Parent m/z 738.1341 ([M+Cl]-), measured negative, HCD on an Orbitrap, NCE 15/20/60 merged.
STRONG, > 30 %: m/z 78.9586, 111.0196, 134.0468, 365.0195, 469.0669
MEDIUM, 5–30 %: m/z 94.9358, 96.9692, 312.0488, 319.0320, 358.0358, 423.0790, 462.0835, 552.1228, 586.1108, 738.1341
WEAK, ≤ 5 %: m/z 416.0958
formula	C25H34N7O13PS
smiles	COC1C(OP(=O)(OCC2OC(n3cnc4c(N)ncnc43)CC2O)SCOC(=O)OC(C)C)C(CO)OC1n1ccc(=O)[nH]c1=O
name	Inarigivir soproxil
